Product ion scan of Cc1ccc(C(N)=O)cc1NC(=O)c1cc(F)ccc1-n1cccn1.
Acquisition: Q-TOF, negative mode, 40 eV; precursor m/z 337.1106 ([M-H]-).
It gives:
114.035	9
134.041	100
149.071	7
149.077	2
175.049	4
Ion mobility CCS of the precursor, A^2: 179.0
